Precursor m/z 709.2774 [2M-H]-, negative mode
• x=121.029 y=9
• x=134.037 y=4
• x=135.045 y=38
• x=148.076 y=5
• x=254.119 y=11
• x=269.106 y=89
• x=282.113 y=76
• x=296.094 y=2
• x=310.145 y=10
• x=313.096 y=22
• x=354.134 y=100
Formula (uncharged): C20H21NO5. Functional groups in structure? carboxylic acid; amide; benzene ring. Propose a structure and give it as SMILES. O=C(CCc1ccc2c(c1)OCCCO2)NCc1cccc(C(=O)O)c1. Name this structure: 3-{[3-(3,4-dihydro-2H-1,5-benzodioxepin-7-yl)propanamido]methyl}benzoic acid. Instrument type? Bruker timsTOF Pro 2. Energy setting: 60 eV. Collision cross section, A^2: 246.6.
